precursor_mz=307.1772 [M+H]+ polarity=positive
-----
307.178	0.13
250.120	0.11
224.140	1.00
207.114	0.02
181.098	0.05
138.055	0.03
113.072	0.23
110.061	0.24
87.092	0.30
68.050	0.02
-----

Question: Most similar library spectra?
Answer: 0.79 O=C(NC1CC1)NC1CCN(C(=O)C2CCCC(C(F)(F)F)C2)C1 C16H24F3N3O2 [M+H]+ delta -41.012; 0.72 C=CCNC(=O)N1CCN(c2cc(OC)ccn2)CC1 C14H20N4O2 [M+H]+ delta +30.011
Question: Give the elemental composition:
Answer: C15H22N4O3
Question: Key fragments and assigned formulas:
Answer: 224.140 C11H18N3O2+; 110.061 C6H8NO+; 87.092 C4H11N2+
Question: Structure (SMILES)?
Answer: C=CCNC(=O)N1CCN(C(=O)Cc2c(C)noc2C)CC1
Question: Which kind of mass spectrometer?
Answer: Bruker timsTOF Pro 2
Question: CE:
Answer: 20/40/60 eV combined
Question: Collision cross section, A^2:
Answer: 166.2
